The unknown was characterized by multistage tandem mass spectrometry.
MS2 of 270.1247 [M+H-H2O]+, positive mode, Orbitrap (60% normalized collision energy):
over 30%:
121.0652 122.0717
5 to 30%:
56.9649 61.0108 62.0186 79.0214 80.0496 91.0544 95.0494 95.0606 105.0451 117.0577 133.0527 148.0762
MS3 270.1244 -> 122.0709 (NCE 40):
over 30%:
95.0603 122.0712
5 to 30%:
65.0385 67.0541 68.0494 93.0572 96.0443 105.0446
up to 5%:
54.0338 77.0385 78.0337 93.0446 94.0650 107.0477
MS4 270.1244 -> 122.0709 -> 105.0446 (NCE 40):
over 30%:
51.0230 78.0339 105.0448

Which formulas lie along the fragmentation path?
C15H16N3O2+ -(C9H8O2)-> C6H8N3+ -(H3N)-> C6H5N2+
{"formula": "C15H17N3O3", "smiles": "COc1cccc(C(O)C(=O)N2CCc3cn[nH]c3C2)c1"}
